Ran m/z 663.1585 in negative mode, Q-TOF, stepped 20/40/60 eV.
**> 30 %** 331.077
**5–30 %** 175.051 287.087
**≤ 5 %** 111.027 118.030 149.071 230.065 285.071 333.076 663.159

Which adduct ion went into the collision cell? [2M-H]-. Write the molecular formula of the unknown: C16H16N2O4S. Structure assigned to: 2-{[3-(4,5-dimethylthiophene-2-amido)phenyl]formamido}acetic acid. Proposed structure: Cc1cc(C(=O)Nc2cccc(C(=O)NCC(=O)O)c2)sc1C.
